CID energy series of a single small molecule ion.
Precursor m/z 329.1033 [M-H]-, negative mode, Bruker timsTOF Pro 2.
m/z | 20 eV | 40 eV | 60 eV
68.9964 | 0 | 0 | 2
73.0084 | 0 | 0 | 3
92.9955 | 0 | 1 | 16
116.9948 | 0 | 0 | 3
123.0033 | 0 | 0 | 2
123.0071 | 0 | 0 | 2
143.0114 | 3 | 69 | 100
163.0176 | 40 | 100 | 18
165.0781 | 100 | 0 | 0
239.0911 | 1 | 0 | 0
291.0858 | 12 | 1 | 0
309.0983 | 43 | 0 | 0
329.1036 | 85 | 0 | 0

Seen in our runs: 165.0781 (C7H9N4O-) tops the low-energy scan, 143.0114 (C7H2F3-) tops the high-energy scan.
{"fragments": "309.0983 C14H12F3N4O-; 291.0858 C14H10F3N4-; 165.0781 C7H9N4O-; 163.0176 C7H3F4-; 143.0114 C7H2F3-", "formula": "C14H14F4N4O", "smiles": "Cc1nc(CCCNC(=O)c2cccc(C(F)(F)F)c2F)n[nH]1"}
